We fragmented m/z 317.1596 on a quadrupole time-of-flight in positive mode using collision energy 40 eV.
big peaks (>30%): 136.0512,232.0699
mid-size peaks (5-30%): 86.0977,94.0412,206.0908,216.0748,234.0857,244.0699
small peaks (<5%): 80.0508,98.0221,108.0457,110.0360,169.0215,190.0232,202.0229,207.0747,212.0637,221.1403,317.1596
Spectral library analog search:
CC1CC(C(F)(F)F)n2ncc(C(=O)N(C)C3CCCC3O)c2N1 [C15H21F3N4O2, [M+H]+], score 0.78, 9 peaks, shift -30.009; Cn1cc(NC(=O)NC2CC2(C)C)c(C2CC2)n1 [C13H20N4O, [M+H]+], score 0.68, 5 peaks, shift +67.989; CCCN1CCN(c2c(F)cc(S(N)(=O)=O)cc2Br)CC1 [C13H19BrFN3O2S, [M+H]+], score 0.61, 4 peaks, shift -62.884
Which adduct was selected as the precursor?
[M+H]+
Monoisotopic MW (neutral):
316.1511
Formula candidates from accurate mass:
C13H26F2O4S (+1.1 ppm), C16H20N4O3 (-3.8 ppm), C14H19F3N4O (+3.9 ppm), C13H21FN4O4 (-7.5 ppm), C15H25ClN2O3 (-9.6 ppm); 39 CHNOPSFCl formulas within 10 ppm
Molecular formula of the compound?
C14H19F3N4O
Which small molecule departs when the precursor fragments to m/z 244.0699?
C4H11N
double_bond_equivalents:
6
Identify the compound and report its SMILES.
CCN(C(=O)c1cnn2c1NC(C)CC2C(F)(F)F)C1CC1
